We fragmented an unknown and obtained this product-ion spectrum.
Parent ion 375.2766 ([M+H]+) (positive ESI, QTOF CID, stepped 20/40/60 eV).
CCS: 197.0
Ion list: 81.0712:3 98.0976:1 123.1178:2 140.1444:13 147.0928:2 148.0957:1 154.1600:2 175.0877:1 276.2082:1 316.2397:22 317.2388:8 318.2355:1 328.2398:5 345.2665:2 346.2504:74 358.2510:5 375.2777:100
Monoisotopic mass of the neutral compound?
374.2682
From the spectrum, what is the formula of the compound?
C21H34N4O2
Calculate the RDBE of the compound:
7
Translate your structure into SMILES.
CC(C)C1CCCCCN1C(=O)Cn1cnc2c1CCNC21CCOCC1
